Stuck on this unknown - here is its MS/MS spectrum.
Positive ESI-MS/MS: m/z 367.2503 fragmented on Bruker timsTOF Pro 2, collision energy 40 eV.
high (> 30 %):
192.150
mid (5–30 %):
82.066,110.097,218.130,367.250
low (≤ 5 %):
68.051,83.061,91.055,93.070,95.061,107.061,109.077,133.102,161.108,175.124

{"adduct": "[M+H]+", "neutral_mass": "366.2420", "precursor_ion": "C22H31N4O+", "fragments": "218.130 C12H16N3O+, 192.150 C11H18N3+, 175.124 C11H15N2+, 110.097 C7H12N+, 82.066 C5H8N+", "formula": "C22H30N4O", "rdbe": "10", "groups": "urea; benzene ring; piperidine; pyrrolidine; pyrazole", "smiles": "Cc1ccc(CCNC(=O)N2C3CCC2CC(c2ccnn2C)C3)c(C)c1"}
